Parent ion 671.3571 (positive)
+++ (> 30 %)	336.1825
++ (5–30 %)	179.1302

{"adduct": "[2M+H]+", "formula": "C19H21N5O", "fragments": "336.1825 C19H22N5O+; 179.1302 C9H15N4+", "smiles": "Cc1[nH]c2ccccc2c1C(=O)N1CCC(Nc2cccnn2)CC1", "name": "N-[1-(2-methyl-1H-indole-3-carbonyl)piperidin-4-yl]pyridazin-3-amine", "instrument": "Bruker timsTOF Pro 2", "collision_energy": "20 eV", "ccs": "253.4"}
